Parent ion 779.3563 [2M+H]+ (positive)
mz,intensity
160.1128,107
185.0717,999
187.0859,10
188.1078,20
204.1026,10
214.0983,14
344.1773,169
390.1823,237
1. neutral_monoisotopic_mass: 389.1739
2. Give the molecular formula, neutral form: C23H23N3O3
3. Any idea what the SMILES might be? Cc1ccccc1-n1cc(C(=O)N2CCC(C(=O)O)(c3ccccc3)CC2)cn1
4. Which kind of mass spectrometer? Bruker timsTOF Pro 2
5. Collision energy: 60 eV
6. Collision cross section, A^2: 277.5
